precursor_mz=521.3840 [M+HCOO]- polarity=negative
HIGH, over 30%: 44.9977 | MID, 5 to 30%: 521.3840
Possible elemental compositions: C31H53FS (+1.3 ppm), C30H52O4 (-1.6 ppm), C27H53FO5 (-4.0 ppm), C26H48N6O2 (+4.0 ppm); 12 CHNOPSFCl formulas within 5 ppm. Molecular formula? C30H52O4. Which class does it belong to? Triterpenoids. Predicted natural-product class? Terpenoids / Triterpenoids. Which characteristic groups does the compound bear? alcohol; steroid-type tetracycle; prenyl. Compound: Protopanaxatriol. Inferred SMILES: CC(C)=CCCC(C)(O)C1CCC2(C)C1C(O)CC1C3(C)CCC(O)C(C)(C)C3C(O)CC12C. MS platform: Orbitrap ID-X. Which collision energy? NCE 15.
